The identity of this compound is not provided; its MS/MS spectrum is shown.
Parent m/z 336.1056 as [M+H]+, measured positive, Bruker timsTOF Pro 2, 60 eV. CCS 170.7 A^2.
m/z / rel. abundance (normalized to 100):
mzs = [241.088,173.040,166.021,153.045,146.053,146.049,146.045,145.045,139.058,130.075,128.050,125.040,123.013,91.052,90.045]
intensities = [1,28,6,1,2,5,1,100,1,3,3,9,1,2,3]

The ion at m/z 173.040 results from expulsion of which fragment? C6H13NO2S. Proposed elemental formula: C17H18FNO3S. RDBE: 9. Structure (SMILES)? c1cc(F)c2ccccc2c1C(=O)N1CCCC(S(C)(=O)=O)C1.
